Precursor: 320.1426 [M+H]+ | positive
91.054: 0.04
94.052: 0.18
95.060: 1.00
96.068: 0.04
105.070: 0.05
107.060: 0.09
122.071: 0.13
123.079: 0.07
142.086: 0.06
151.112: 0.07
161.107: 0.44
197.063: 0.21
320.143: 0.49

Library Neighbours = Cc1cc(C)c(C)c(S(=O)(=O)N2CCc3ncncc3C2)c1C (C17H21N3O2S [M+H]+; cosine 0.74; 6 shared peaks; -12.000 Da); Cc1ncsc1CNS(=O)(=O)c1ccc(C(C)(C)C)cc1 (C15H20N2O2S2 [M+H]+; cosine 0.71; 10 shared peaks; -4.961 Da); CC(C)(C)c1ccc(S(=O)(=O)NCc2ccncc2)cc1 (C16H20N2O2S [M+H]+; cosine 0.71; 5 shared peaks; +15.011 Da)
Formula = C16H21N3O2S
Fragments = 197.063 C10H13O2S+; 122.071 C6H8N3+; 107.060 C6H7N2+; 95.060 C5H7N2+; 94.052 C5H6N2+
Rdbe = 8
Smiles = CC(C)(C)c1ccc(S(=O)(=O)N2CCc3nc[nH]c3C2)cc1
Instrument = Orbitrap ID-X
Collision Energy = NCE 45%
